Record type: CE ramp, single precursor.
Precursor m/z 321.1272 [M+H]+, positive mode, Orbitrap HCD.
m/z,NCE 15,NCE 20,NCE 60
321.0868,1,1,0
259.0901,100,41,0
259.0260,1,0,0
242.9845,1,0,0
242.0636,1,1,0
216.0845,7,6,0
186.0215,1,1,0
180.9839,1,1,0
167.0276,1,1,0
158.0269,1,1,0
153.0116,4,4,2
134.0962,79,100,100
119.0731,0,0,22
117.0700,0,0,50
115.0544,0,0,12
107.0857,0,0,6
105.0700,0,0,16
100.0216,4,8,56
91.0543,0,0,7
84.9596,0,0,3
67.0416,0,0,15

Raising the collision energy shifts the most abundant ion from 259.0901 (C14H15N2OS+) to 134.0962 (C9H12N+).
Major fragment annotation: 259.0901 C14H15N2OS+, 134.0962 C9H12N+, 119.0731 C8H9N+, 117.0700 C9H9+, 115.0544 C9H7+, 105.0700 C8H9+, 100.0216 C4H6NS+. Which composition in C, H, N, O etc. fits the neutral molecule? C16H20N2O3S. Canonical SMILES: Cc1ccc(C(CNC(=O)Nc2cccs2)OCCO)cc1.
